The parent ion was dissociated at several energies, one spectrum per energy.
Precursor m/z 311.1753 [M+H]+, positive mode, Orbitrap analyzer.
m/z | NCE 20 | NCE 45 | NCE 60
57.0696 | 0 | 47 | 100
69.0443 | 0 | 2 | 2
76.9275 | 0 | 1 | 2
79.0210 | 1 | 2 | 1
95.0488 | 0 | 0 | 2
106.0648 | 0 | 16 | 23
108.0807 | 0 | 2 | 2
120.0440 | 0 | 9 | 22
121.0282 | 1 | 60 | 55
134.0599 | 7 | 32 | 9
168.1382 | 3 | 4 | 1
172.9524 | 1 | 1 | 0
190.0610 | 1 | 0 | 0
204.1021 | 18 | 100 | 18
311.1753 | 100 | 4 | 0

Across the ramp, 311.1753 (C19H23N2O2+) is the base peak at the low end and 57.0696 (C4H9+) at the high end.
Which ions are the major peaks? 204.1021 C12H14NO2+; 134.0599 C8H8NO+; 120.0440 C7H6NO+; 106.0648 C7H8N+; 57.0696 C4H9+
Based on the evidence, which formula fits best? C19H22N2O2
Translate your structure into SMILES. CN(C(=O)c1ccc(NC(=O)C(C)(C)C)cc1)c1ccccc1
